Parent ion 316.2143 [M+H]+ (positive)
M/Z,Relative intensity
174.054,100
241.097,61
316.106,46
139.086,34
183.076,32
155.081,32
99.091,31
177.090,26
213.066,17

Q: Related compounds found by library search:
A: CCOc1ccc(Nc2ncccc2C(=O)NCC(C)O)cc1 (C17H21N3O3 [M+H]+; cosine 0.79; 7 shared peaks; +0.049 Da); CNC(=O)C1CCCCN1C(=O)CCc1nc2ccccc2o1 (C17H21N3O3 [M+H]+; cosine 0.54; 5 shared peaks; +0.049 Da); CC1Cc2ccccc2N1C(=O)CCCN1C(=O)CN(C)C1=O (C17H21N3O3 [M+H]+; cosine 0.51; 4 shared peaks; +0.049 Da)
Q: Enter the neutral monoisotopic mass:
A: 315.2059
Q: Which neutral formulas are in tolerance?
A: C15H30N3O2P (-1.7 ppm), C9H27ClFN9 (+2.6 ppm), C17H25N5O (+3.5 ppm), C11H27F2N5O3 (-3.7 ppm); 6 CHNOPSFCl formulas within 5 ppm
Q: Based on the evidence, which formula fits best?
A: C17H25N5O
Q: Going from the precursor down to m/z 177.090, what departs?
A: C8H15N2
Q: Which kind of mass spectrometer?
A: Orbitrap ID-X
Q: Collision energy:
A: NCE 30%
